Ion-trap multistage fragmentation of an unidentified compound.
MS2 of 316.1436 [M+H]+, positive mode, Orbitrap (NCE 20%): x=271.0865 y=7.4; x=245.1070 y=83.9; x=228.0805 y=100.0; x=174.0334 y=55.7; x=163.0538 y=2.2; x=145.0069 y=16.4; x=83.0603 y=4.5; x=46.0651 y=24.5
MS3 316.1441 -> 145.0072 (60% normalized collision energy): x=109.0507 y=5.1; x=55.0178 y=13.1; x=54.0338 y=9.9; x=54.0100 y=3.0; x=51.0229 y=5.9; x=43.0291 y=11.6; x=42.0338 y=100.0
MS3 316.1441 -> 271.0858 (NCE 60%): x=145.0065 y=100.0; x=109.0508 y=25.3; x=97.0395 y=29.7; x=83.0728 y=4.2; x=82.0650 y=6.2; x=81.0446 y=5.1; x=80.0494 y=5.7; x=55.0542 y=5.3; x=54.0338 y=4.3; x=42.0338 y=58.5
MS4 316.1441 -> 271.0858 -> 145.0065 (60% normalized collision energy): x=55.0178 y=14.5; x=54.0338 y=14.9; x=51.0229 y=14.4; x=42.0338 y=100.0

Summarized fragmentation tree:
C12H22N5O3S+ -(C8H17N3O)-> C4H5N2O2S+
C12H22N5O3S+ -(C2H7N)-> C10H15N4O3S+ -(C6H10N2O)-> C4H5N2O2S+
State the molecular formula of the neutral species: C12H21N5O3S. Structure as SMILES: C1CC(NC(=O)NCC)CCN1S(=O)(=O)c1cnn(C)c1. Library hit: 3-ethyl-1-{1-[(1-methyl-1H-pyrazol-4-yl)sulfonyl]piperidin-4-yl}urea.
